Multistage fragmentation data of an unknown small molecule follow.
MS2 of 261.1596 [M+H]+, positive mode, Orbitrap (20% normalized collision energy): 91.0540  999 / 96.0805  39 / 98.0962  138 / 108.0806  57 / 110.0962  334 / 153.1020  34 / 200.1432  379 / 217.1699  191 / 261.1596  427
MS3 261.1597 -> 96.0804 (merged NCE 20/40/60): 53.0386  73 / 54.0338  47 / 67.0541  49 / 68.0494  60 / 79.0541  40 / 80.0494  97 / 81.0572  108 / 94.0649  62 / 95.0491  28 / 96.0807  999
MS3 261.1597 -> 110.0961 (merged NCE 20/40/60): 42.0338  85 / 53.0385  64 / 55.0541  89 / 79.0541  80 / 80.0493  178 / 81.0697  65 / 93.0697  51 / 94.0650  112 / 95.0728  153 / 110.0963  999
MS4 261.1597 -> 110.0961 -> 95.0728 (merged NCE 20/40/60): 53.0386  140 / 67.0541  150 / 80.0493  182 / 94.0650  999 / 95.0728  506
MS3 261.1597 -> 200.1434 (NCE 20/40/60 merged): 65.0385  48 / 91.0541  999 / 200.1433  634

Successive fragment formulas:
C15H21N2O2+ -(C9H11NO2)-> C6H10N+
C15H21N2O2+ -(C8H9NO2)-> C7H12N+ -(CH3)-> C6H9N+
C15H21N2O2+ -(CH3NO2)-> C14H18N+
{"formula": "C15H20N2O2", "smiles": "c1(COC(=O)N2CC(C)C23CCNC3)ccccc1"}
